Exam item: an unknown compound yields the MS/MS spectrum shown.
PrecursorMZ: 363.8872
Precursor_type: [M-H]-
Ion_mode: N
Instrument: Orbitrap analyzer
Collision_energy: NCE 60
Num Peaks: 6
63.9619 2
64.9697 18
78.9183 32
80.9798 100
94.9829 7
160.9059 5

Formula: C11H9BrClNO2S2
Smiles: c1cc(Cl)ccc1CNS(=O)(=O)c1ccc(Br)s1
